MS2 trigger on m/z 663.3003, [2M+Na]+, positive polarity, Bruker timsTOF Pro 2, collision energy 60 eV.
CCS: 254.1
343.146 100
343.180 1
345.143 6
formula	C17H24N2O2S
precursor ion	C34H48N4NaO4S2+
rdbe	7
